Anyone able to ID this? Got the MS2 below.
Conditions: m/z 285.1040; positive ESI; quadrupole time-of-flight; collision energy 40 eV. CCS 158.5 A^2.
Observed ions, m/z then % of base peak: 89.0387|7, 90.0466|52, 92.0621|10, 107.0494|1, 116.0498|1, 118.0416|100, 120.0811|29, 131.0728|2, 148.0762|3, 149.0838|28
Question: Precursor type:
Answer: [M+H]+
Question: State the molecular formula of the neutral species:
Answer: C16H13FN2O2
Question: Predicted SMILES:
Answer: CNC(=O)c1ccc(COc2cccc(F)c2C#N)cc1
